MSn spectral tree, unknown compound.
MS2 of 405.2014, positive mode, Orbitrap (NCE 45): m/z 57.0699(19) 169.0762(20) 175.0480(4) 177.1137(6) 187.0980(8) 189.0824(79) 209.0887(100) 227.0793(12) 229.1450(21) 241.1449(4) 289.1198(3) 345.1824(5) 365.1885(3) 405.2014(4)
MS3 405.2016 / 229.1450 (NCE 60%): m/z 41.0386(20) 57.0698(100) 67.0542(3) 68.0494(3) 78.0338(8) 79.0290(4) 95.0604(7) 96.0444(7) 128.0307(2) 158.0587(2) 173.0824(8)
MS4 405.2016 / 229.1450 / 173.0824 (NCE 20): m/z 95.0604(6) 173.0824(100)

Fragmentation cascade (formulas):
C20H24F3N6+, minus C7H7F3N2 gives C13H17N4+, minus C4H8 gives C9H9N4+
1. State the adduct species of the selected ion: [M+H]+
2. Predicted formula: C20H23F3N6
3. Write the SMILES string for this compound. n1nc(C2CCN(c3ncccc3C(F)(F)F)CC2)n2nc(C(C)(C)C)ccc12
